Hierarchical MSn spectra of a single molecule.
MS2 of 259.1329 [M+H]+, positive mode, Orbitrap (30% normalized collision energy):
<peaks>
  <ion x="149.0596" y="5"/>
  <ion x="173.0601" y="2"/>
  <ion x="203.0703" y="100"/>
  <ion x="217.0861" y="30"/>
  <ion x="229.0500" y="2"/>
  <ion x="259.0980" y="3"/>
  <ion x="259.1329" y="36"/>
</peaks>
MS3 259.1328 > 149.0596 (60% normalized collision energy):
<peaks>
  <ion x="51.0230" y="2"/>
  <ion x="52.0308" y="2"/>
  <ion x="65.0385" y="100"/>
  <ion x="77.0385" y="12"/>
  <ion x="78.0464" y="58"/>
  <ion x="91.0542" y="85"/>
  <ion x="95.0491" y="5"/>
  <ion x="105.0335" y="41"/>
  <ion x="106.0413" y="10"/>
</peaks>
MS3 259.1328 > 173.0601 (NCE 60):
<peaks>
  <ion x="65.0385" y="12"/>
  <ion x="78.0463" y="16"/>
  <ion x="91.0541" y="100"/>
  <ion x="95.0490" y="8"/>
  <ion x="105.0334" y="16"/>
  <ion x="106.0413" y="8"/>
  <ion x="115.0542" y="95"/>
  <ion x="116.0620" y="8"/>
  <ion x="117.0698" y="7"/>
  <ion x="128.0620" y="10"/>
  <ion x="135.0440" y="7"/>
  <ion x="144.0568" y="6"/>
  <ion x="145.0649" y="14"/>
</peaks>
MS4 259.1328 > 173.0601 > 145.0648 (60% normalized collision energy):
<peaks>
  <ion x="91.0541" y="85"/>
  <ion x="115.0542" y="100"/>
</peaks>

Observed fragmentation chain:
C16H19O3+ -(C7H10O)-> C9H9O2+
C16H19O3+ -(C5H10O)-> C11H9O2+ -(CO)-> C10H9O+
Formula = C16H18O3
Smiles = C=CC(C)(C)c1c(OC)oc2cccc(C)c2c1=O
Name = 2-Methoxy-5-methyl-3-(2-methylbut-3-en-2-yl)chromen-4-one
